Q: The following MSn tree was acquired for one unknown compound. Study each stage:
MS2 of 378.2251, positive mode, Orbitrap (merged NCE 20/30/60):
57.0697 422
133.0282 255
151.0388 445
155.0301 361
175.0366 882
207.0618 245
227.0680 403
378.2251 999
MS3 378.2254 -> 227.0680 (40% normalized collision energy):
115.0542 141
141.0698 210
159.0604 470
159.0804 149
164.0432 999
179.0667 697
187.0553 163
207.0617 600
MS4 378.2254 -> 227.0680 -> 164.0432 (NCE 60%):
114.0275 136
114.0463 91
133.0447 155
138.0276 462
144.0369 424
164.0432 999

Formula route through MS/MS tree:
C19H31F3NO3+ -(C7H21NO2)-> C12H10F3O+
Note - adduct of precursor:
[M+H]+
Candidate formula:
C19H30F3NO3
Can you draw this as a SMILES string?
CCCCCCCOc1ccc(CCC(N)(CO)CO)cc1C(F)(F)F
Title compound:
Amiselimod
